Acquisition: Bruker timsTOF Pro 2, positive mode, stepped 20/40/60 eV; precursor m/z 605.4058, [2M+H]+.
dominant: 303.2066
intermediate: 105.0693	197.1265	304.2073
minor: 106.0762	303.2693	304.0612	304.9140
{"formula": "C18H26N2O2", "smiles": "Cc1ccccc1CN1CCCN(C(=O)C2CCOC2)CC1"}
